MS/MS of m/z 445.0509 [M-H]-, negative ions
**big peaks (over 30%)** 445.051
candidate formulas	C18H17F3N2O4S2 (0.0 ppm), C12H17ClF2N6O6S (-1.1 ppm), C19H18F3O5PS (+3.8 ppm), C16H23Cl2F2N2O2PS (+4.2 ppm), C16H14F3N4O6P (-4.8 ppm); 199 CHNOPSFCl formulas within 5 ppm
formula	C18H17F3N2O4S2
instrument	Orbitrap ID-X
collision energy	NCE 20
